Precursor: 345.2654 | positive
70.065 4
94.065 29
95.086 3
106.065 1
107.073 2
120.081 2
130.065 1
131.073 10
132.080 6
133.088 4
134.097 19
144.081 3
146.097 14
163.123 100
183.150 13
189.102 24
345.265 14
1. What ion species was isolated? [M+H]+
2. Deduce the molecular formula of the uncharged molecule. C20H32N4O
3. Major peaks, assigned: 189.102 C11H13N2O+; 163.123 C10H15N2+; 94.065 C6H8N+
4. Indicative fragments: 70.065 = pyrrolinium (proline/pyrrolidine immonium)
5. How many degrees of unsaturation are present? 7
6. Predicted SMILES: C1(CN(C)C)CCC(NC(=O)N2CCCC2c2cccc(C)n2)CC1
7. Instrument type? Bruker timsTOF Pro 2
8. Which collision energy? 20/40/60 eV combined
9. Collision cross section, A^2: 195.9
